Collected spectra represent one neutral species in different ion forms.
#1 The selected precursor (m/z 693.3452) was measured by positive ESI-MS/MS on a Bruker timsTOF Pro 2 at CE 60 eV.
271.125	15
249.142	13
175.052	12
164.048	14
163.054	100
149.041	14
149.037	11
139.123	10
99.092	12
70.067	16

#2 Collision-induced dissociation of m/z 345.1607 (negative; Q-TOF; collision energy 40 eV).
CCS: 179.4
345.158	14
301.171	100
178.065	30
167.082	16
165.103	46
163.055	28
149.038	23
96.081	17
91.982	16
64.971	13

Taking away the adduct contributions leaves 346.1690 from 693.3452 as [2M+H]+; 346.1680 from 345.1607 as [M-H]-.
Question: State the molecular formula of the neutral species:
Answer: C14H26N4O4S
Question: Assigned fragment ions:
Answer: from the [2M+H]+ precursor, 164.048 C4H10N3O2S+, 149.037 C4H9N2O2S+, 139.123 C8H15N2+, 99.092 C5H11N2+, 70.067 C4H8N+
Question: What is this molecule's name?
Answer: 2-cyclopropyl-2-{4-[(4-methylpiperazin-1-yl)sulfonyl]piperazin-1-yl}acetic acid
Question: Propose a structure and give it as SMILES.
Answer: CN1CCN(S(=O)(=O)N2CCN(C(C(=O)O)C3CC3)CC2)CC1
